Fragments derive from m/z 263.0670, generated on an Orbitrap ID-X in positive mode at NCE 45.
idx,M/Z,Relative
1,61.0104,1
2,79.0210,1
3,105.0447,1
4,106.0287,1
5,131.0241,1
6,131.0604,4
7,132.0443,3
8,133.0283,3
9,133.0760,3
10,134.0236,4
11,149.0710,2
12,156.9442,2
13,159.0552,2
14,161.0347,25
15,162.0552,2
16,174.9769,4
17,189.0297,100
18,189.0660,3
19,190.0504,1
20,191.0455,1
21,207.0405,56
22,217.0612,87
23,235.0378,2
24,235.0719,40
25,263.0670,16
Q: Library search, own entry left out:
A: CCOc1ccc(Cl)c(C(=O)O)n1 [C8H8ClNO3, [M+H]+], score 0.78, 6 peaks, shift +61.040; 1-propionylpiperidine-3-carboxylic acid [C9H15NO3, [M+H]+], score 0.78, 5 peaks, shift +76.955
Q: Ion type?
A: [M+H]+
Q: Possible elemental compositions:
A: C8H17F2O3PS (-2.6 ppm), C12H10N2O5 (+2.9 ppm), C10H15FN2OS2 (-4.8 ppm); 18 CHNOPSFCl formulas within 5 ppm
Q: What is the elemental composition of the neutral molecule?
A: C12H10N2O5
Q: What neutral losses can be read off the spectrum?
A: CO (carbon monoxide) to 235.0719; CH2O2 (formic acid (or H2O + CO)) to 217.0612
Q: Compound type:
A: Diazanaphthalenes / Benzodiazines
Q: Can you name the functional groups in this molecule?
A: carboxylic acid; benzene ring
Q: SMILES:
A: CCn1nc(C(=O)O)c(=O)c2cc3c(cc21)OCO3
Q: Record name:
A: cinoxacin
